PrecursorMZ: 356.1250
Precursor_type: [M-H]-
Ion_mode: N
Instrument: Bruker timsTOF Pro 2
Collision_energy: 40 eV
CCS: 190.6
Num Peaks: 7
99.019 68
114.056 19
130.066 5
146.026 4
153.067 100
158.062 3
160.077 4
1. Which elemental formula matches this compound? C18H19N3O5
2. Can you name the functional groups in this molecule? carboxylic acid, amide, benzene ring, pyrrolidine, pyrimidine
3. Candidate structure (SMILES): O=C(O)C1CCN(C(=O)Cn2c(=O)ccn(Cc3ccccc3)c2=O)C1
